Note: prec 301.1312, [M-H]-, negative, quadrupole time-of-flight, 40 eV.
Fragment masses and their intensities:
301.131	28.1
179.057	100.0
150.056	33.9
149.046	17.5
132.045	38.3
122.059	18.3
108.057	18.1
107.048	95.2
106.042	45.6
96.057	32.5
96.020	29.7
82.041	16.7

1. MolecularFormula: C15H18N4O3
2. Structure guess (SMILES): COc1cc(C)ccc1C(=O)NC1CCOC1c1ncn[nH]1
